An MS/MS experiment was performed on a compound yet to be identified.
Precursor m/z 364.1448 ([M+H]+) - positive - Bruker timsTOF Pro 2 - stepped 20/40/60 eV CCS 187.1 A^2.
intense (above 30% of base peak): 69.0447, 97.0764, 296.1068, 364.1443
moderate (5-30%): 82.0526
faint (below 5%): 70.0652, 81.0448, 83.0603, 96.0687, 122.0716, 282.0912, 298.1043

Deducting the [M+H]+ adduct from the precursor gives 364.1448 - 1.0073 = 363.1375 Da.
Of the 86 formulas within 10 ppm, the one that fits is C16H21N5O3S (+2.8 ppm, RDBE 9).
Fragment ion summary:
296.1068 C13H18N3O3S+, loss of C3H4N2
97.0764 C5H9N2+, loss of C11H13N3O3S
82.0526 C4H6N2+, loss of C12H16N3O3S
69.0447 C3H5N2+, loss of C13H17N3O3S
The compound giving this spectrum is 4-{[3-(1H-imidazol-2-yl)-4-methylpiperazin-1-yl]sulfonyl}-N-methylbenzamide, C16H21N5O3S, SMILES c1cc(C(=O)NC)ccc1S(=O)(=O)N1CCN(C)C(c2ncc[nH]2)C1.
